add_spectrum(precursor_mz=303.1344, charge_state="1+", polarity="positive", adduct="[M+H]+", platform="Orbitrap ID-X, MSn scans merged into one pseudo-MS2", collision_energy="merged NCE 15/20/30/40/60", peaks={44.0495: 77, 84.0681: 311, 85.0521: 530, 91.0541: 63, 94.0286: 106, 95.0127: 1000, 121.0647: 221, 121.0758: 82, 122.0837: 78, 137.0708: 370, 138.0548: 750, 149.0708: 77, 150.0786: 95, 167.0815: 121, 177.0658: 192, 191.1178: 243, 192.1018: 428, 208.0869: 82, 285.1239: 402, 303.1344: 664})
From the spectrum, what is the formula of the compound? C16H18N2O4
Resolved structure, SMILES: Cc1ccc(OCC(=O)NCCNC(=O)c2ccco2)cc1
Putative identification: N-(2-{[2-(4-methylphenoxy)acetyl]amino}ethyl)-2-furamide
